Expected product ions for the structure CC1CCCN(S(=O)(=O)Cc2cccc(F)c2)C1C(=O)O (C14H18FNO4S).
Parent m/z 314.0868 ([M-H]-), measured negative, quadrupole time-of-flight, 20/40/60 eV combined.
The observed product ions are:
strong, above 30% of base peak: m/z 109.0456, 142.0872, 173.0077, 314.0865
medium, 5-30%: m/z 153.0356, 270.0962
weak, below 5%: m/z 89.0395, 172.0003, 234.1295
